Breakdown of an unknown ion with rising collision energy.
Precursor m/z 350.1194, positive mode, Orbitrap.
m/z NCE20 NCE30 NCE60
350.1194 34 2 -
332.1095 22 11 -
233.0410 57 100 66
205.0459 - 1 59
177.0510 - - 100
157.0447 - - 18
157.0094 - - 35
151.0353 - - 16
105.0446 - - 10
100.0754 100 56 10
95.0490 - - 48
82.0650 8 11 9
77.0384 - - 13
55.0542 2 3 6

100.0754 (C5H10NO+) dominates at low energy and 177.0510 (C11H7F2+) at high energy.
Name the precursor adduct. [M+H]+. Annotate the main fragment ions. 332.1095 C18H16F2NO3+, 233.0410 C13H7F2O2+, 205.0459 C12H7F2O+, 177.0510 C11H7F2+, 157.0447 C11H6F+, 157.0094 C7H3F2O2+, 100.0754 C5H10NO+, 95.0490 C6H7O+. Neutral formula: C18H17F2NO4. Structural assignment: c1(F)cc(C(=O)N2CC(O)CC2CO)cc(F)c1Oc1ccccc1.
